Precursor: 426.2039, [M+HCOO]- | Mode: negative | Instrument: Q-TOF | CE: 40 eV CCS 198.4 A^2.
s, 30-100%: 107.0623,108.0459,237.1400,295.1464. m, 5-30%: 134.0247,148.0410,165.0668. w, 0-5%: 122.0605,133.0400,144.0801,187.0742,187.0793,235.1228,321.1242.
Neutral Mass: 381.2052
Precursor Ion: C23H28N3O5-
Formula: C22H27N3O3
Smiles: C1(NC(=O)COc2cccc(NC(=O)NCCC)c2)CCCc2ccccc21
